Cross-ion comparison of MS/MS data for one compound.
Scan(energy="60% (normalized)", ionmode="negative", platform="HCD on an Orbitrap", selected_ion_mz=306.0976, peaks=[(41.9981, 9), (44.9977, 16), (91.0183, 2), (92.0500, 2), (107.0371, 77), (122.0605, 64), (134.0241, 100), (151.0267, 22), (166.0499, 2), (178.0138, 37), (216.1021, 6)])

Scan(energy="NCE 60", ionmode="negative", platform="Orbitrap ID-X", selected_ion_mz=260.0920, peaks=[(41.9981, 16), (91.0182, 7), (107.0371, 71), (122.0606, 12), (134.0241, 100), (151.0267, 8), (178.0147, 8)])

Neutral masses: 261.0994 from 306.0976 as [M+HCOO]-; 261.0993 from 260.0920 as [M-H]-.
Q: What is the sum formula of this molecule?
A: C14H15NO4
Q: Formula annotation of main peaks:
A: from the [M+HCOO]- precursor, 178.0138 C8H4NO4-; 151.0267 C7H5NO3-; 134.0241 C7H4NO2-; 122.0605 C7H8NO-; 107.0371 C6H5NO-
Q: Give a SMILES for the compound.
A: COc1cc(NC(=O)C2CC=CC2)ccc1C(=O)O
Q: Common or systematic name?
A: 4-(cyclopent-3-ene-1-amido)-2-methoxybenzoic acid
